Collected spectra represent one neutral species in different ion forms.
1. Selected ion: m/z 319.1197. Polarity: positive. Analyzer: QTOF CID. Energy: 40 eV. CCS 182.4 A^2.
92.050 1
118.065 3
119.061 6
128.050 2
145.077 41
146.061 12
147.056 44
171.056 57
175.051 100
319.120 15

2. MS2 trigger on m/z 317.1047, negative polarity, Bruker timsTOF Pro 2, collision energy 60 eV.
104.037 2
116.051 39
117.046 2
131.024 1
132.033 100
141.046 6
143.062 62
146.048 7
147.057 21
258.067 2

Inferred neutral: 318.1124 from 319.1197 as [M+H]+; 318.1120 from 317.1047 as [M-H]-
1. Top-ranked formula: C18H14N4O2
2. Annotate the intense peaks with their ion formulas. from the [M+H]+ precursor, 175.051 C9H7N2O2+; 171.056 C10H7N2O+; 147.056 C8H7N2O+; 145.077 C9H9N2+; 119.061 C7H7N2+
3. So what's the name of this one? 3-methyl-2-oxo-N-(quinolin-3-yl)-2,3-dihydro-1H-1,3-benzodiazole-5-carboxamide
4. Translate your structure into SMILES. Cn1c(=O)[nH]c2ccc(C(=O)Nc3cnc4ccccc4c3)cc21
